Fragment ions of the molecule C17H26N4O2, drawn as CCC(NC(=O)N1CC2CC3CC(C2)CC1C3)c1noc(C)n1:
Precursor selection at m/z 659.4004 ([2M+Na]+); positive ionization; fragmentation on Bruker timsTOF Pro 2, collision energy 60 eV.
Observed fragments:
Tall: 341.1951 [C17H26N4NaO2+]. Medium: 178.1230 [C11H16NO+] 257.1629 [C14H22N2NaO+]. Short: 190.0590 [C7H9N3NaO2+].
Collision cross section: 266.1
